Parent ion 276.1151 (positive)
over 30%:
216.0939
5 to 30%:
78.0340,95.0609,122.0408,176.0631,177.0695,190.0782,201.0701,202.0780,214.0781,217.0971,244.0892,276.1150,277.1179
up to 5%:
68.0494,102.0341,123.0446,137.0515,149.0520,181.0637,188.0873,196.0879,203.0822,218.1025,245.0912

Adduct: [M+H]+
Neutral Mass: 275.1070
Candidate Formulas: C14H14FN3O2 (+3.0 ppm), C14H17N3OS (-5.1 ppm), C9H14F5N3O (+7.7 ppm), C7H11F2N9O (+8.6 ppm), C9H17N5O3S (+9.5 ppm); 22 CHNOPSFCl formulas within 10 ppm
Formula: C14H14FN3O2
Smiles: COC(=O)C1CCc2nnc(-c3ccccc3F)n2C1
Name: methyl 3-(2-fluorophenyl)-5H,6H,7H,8H-[1,2,4]triazolo[4,3-a]pyridine-6-carboxylate
Instrument: Bruker timsTOF Pro 2
Collision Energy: 40 eV
Ccs: 157.5
